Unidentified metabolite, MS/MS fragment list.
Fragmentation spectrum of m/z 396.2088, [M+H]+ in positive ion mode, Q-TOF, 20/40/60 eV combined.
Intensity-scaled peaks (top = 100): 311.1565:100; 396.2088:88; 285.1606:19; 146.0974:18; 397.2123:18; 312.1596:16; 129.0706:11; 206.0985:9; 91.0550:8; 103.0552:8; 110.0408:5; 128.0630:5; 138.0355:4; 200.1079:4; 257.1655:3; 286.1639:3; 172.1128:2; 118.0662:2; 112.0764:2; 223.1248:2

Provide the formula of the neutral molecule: C23H26FN3O2. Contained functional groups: amide; tertiary amine; benzene ring; piperidine; aryl fluoride. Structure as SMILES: O=C(Nc1ccc(F)cc1)C1CCN(C(C(=O)NC2CC2)c2ccccc2)CC1.
